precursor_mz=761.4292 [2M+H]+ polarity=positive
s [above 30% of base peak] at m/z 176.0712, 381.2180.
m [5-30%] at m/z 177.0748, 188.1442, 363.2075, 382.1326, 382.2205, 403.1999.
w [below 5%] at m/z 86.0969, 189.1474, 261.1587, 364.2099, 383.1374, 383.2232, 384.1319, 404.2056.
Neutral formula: C23H28N2O3. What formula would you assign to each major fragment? 381.2180 C23H29N2O3+; 363.2075 C23H27N2O2+; 188.1442 C13H18N+; 176.0712 C10H10NO2+. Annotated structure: CC(=O)NCc1ccc(C(=O)N2CCCC(CO)(Cc3ccccc3)C2)cc1. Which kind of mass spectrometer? Bruker timsTOF Pro 2. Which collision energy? 60 eV. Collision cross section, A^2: 277.8.
